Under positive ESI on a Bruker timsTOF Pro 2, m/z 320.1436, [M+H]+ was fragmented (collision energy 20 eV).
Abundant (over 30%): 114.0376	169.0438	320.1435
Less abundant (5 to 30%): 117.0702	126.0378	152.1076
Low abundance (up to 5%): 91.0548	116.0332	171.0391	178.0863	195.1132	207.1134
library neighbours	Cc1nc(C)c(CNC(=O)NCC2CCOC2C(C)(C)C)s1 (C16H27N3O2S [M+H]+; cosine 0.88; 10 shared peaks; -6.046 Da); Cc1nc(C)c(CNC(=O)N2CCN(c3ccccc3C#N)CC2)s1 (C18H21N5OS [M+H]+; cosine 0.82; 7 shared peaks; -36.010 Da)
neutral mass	319.1354
formula	C16H21N3O2S
diagnostic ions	91.0548 = benzyl/tropylium
rdbe	8
smiles	Cc1nc(C)c(CNC(=O)NC(CO)Cc2ccccc2)s1
